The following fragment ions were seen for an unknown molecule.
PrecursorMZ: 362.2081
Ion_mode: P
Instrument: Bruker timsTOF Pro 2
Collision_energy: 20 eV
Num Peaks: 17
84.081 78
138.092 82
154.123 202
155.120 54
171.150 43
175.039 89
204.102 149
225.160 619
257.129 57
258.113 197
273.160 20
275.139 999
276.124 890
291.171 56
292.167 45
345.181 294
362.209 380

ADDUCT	[M+H]+
FORMULA	C19H27N3O4
SMILES	CCCC(=O)NC1CCCN(C(=O)CCOc2ccccc2C(N)=O)C1
NAME	2-[3-(3-butanamidopiperidin-1-yl)-3-oxopropoxy]benzamide
